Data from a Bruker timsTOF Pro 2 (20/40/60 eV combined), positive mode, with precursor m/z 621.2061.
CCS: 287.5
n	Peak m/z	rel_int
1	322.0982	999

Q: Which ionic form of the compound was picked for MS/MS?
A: [2M+Na]+
Q: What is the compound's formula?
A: C13H15F2N3O3
Q: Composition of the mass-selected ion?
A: C26H30F4N6NaO6+
